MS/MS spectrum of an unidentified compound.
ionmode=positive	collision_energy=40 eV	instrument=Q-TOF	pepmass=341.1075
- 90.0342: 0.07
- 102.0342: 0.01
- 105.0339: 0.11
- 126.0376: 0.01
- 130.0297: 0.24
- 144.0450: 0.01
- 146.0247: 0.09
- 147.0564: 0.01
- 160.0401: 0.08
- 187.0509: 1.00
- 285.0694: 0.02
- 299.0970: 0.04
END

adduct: [M+H]+
neutral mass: 340.0994
precursor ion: C17H17N4O2S+
fragments: 299.0970 C15H15N4OS+, 187.0509 C10H7N2O2+, 130.0297 C8H4NO+, 105.0339 C7H5O+, 90.0342 C6H4N+
diagnostic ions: 105.0339 = benzoyl
formula: C17H16N4O2S
rdbe: 12
groups: amide; benzene ring; thiazole
smiles: n1c(NC(=O)c2ccccc2-c2nnc(C)o2)sc2c1CCCC2
name: 2-(5-methyl-1,3,4-oxadiazol-2-yl)-N-(4,5,6,7-tetrahydro-1,3-benzothiazol-2-yl)benzamide
